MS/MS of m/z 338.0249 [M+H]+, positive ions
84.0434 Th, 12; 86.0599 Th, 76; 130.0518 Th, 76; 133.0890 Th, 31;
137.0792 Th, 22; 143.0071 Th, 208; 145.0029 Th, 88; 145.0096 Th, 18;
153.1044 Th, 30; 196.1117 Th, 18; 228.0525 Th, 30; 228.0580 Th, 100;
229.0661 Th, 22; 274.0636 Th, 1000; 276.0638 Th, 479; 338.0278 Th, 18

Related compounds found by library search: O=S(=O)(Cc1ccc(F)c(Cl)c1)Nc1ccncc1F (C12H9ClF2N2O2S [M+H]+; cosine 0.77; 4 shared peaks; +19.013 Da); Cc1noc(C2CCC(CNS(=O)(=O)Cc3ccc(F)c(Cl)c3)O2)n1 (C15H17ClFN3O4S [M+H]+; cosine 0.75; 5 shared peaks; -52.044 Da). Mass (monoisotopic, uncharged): 337.0187. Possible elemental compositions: C8H12ClN7O2S2 (-1.8 ppm), C12H13ClFNO5S (-3.2 ppm), C9H17Cl2NO6S (+6.7 ppm); 101 CHNOPSFCl formulas within 10 ppm. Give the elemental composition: C12H13ClFNO5S. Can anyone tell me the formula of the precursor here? C12H14ClFNO5S+. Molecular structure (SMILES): O=C(O)C1COCCN1S(=O)(=O)Cc1c(F)cccc1Cl. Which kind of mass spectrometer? Bruker timsTOF Pro 2. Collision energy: 20 eV. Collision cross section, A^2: 172.2.
